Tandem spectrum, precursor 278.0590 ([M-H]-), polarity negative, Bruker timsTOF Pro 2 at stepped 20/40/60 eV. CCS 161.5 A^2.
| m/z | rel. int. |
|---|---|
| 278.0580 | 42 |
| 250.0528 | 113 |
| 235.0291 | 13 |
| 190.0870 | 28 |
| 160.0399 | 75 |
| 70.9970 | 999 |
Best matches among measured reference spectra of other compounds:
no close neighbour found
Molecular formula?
C12H13N3O3S
Note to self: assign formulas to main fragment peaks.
160.0399 C9H6NO2-
Report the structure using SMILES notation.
COc1ccc(OC)c(NC(=O)c2snnc2C)c1
